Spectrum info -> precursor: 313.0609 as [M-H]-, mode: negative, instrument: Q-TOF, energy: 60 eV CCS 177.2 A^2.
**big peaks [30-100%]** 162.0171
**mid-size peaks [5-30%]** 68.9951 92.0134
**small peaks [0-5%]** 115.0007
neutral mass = 314.0678
formula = C14H10F4N2O2
rdbe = 9
smiles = O=C(COc1cccc(C(F)(F)F)n1)Nc1cccc(F)c1
